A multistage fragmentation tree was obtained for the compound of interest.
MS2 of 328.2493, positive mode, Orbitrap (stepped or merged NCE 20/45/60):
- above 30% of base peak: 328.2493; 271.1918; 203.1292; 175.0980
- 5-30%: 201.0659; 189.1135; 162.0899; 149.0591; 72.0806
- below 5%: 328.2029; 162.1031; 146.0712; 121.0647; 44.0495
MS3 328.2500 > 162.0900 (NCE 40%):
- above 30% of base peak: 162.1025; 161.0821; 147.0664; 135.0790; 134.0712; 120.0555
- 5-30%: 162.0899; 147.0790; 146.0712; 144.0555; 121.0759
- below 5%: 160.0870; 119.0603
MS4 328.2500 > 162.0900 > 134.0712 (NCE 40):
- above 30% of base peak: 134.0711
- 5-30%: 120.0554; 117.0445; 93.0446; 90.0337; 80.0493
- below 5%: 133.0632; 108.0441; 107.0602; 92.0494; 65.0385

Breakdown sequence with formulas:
C19H30N5+ -(C11H20N)-> C8H10N4+ -(CH2N)-> C7H8N3+
Fragmented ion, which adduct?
[M+H]+
What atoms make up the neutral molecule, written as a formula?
C19H29N5
Molecule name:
1-{7-cyclopentyl-5,6-dimethyl-7H-pyrrolo[2,3-d]pyrimidin-4-yl}-4-methyl-1,4-diazepane
Compound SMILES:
Cc1c(C)n(C2CCCC2)c2ncnc(N3CCCN(C)CC3)c12
